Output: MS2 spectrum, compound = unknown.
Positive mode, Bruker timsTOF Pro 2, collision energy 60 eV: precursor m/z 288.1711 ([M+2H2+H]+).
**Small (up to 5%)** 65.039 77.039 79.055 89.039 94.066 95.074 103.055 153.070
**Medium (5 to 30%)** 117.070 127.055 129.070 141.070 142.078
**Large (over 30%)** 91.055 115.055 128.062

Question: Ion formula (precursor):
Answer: C16H22N3O2+
Question: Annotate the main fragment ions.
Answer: 129.070 C10H9+, 128.062 C10H8+, 127.055 C10H7+, 117.070 C9H9+, 115.055 C9H7+, 91.055 C7H7+, 77.039 C6H5+
Question: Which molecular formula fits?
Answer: C16H17N3O2
Question: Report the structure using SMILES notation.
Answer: c1ccc2c(c1)CCN(C(=O)c1cc(C(N)=O)c[nH]1)CC2
Question: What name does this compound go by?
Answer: 5-(2,3,4,5-tetrahydro-1H-3-benzazepine-3-carbonyl)-1H-pyrrole-3-carboxamide
